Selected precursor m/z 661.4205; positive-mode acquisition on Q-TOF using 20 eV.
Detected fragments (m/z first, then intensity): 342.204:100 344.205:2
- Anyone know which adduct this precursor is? [2M+Na]+
- Monoisotopic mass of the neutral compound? 319.2147
- Deduce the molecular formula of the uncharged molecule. C19H29NO3
